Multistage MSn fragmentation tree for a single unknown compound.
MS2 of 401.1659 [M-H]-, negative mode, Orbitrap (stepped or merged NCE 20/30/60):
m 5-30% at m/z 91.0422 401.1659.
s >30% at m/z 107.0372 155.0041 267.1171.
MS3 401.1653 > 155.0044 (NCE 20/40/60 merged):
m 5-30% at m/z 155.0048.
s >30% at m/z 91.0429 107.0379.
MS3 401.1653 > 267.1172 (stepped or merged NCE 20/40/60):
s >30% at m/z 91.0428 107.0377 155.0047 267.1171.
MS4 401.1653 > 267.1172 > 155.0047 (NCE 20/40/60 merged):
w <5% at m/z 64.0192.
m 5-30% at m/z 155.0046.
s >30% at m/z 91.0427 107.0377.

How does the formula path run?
C20H25N4O3S- -(C14H20N3O)-> C6H5NO2S-
C20H25N4O3S- -(C7H6N2O)-> C13H19N2O2S- -(C7H14N)-> C6H5NO2S-
Q: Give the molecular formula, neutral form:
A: C20H26N4O3S
Q: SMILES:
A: CC1CC(C)CN(S(=O)(=O)c2ccc(NC(=O)NCc3cccnc3)cc2)C1
